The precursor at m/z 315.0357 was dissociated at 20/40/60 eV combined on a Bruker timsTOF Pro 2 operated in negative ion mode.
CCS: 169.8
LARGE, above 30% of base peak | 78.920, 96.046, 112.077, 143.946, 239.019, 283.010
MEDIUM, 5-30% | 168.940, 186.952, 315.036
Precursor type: [M-H]-
What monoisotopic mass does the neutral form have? 316.0423
Which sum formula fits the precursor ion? C12H16BrN2O3-
Which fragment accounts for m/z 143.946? C4H3BrN-
Which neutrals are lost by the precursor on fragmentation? CH4O (methanol) to 283.010
Which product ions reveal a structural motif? 78.920 = bromide
Determine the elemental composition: C12H17BrN2O3
What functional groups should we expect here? ester; amide; methoxy; aryl bromide
Candidate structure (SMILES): COC(=O)CCC(C)(C)NC(=O)c1cc(Br)c[nH]1
